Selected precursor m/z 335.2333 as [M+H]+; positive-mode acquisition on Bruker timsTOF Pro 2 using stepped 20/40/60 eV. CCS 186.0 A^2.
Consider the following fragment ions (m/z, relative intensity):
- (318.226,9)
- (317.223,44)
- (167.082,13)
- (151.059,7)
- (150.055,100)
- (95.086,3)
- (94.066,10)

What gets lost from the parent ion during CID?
H2O (water) to 317.223
What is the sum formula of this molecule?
C19H30N2O3
Which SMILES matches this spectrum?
c1(=O)[nH]c(C)cc(C)c1C(=O)NCC1(O)CCC(C(C)(C)C)CC1
